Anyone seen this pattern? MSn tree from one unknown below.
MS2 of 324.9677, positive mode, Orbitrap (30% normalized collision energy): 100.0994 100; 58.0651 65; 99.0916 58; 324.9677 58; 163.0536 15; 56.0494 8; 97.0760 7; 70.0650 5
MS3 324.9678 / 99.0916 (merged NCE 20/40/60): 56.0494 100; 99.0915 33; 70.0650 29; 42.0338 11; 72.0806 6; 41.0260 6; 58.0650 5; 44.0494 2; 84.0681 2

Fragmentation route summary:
C9H14BrN2O2S2+, minus C4H3BrO2S2 gives C5H11N2+
{"adduct": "[M+H]+", "formula": "C9H13BrN2O2S2", "smiles": "O=S(=O)(c1ccc(Br)s1)N1CCN(C)CC1"}
